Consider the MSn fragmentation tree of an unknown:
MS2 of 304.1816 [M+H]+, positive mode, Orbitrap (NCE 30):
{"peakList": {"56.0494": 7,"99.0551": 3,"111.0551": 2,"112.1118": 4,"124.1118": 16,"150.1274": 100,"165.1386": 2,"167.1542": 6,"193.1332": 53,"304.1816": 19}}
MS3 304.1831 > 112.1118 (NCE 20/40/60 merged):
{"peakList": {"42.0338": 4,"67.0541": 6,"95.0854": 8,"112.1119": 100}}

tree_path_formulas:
C17H23FN3O+ -(C10H9FN2O)-> C7H14N+
formula	C17H22FN3O
smiles	C1(N2CC3CCCC3C2)CN(C(=O)Nc2ccccc2F)C1
